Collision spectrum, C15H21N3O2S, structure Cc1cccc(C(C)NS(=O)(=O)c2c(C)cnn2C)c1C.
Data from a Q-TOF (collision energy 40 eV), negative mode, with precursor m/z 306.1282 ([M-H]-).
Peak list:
high [above 30% of base peak]: 174.0340 [C5H8N3O2S-]
mid [5-30%]: 77.9645 [NO2S-] 95.0606 [C5H7N2-] 159.0241
low [below 5%]: 175.0301
